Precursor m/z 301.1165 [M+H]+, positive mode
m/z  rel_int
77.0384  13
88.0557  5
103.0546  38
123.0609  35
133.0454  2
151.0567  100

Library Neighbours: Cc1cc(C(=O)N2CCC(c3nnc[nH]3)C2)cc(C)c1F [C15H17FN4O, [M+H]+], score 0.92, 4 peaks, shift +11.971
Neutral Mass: 300.1086
Formula: C14H15F3N2O2
Diagnostic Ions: 77.0384 = phenyl
Smiles: O=C(NC1CC(F)(F)C1)NC1CCOc2ccc(F)cc21
Instrument: Bruker timsTOF Pro 2
Collision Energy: 20/40/60 eV combined
Ccs: 165.5
